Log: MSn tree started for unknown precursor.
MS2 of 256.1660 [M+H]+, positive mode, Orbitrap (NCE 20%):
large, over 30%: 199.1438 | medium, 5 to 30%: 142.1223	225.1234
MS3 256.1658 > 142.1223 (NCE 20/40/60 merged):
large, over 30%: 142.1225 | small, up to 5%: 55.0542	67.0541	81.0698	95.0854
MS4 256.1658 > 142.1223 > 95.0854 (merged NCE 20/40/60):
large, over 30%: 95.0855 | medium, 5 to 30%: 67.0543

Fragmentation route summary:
C12H22N3O3+ -(C4H6N2O2)-> C8H16NO+ -(CH5NO)-> C7H11+
formula	C12H21N3O3
smiles	N(C)C(=O)NCC(=O)N1CCC2(CCOCC2)C1
